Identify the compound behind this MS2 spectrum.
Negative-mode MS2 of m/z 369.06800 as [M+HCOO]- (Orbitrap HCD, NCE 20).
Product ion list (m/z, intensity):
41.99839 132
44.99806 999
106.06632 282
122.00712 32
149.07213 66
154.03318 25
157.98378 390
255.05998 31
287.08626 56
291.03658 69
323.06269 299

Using [M+HCOO]-, the arithmetic 369.06800 - 44.9982 gives 324.0698 Da for M.
Taking C15H17ClN2O2S from the 47 candidates at 5 ppm (-0.4 ppm error, RDBE 8).
The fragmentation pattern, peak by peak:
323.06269 C15H16ClN2O2S-, loss of formic acid from the adduct (CH2O2)
291.03658 C14H12ClN2OS-, loss of C2H6O3
287.08626 C15H15N2O2S-, loss of CH3ClO2
157.98378 C6H5ClNS-, loss of C10H13NO4
149.07213 C8H9N2O-, loss of C8H9ClO3S
106.06632 C7H8N-, loss of C9H10ClNO4S
41.99839 CNO-, loss of C15H18ClNO3S; cyanate
Substructure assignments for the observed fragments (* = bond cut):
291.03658 *C(CNC(=O)Nc1ccccc1C)c1ccc(Cl)s1
287.08626 *c1ccc(C(CNC(=O)Nc2ccccc2C)OC)s1
157.98378 *NCC(*)c1ccc(Cl)s1
149.07213 *NC(=O)Nc1ccccc1C
Candidate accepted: COC(CNC(=O)Nc1ccccc1C)c1ccc(Cl)s1, C15H17ClN2O2S.
Note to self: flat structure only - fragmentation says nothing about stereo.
